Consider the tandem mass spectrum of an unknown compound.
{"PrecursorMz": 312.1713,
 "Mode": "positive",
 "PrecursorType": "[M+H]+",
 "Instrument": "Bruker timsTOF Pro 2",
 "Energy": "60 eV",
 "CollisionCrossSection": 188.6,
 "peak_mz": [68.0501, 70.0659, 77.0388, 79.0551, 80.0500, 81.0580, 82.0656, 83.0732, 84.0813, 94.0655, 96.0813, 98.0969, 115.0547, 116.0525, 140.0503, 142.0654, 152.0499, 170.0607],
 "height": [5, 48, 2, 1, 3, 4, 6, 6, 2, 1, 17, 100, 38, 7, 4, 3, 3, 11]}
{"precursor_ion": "C18H22N3O2+", "fragments": "98.0969 C6H12N+, 96.0813 C6H10N+, 70.0659 C4H8N+", "formula": "C18H21N3O2", "smiles": "CN1CCCC(NC(=O)c2ccc(Oc3ccccc3)cn2)C1"}
